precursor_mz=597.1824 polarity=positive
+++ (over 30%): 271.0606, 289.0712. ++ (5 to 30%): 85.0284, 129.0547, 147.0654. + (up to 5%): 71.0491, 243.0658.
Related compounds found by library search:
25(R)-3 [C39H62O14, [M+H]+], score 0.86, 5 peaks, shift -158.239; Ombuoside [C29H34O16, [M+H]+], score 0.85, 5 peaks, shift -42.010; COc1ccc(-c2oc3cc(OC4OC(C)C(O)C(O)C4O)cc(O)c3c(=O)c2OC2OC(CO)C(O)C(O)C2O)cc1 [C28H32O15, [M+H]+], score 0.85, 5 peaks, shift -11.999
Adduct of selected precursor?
[M+H]+
Which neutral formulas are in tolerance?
C24H24F4N8O6 (-0.6 ppm), C17H36ClF3N4O11S (+1.6 ppm), C27H32O15 (+1.7 ppm); 428 CHNOPSFCl formulas within 5 ppm
Determine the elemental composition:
C27H32O15
Determine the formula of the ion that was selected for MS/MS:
C27H33O15+
Peak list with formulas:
289.0712 C15H13O6+, 271.0606 C15H11O5+, 129.0547 C6H9O3+
Precursor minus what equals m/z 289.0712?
C12H20O9
Compound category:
Phenylpropanoids and polyketides > Flavonoids > Flavonoid glycosides
Substructure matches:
ketone; phenol; alcohol; glycoside; benzene ring
What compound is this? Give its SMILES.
CC1OC(OCC2OC(Oc3cc(O)cc4c3C(=O)C(O)(Cc3ccc(O)cc3)O4)C(O)C(O)C2O)C(O)C(O)C1O
MS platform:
Orbitrap ID-X
Collision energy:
15% (normalized)
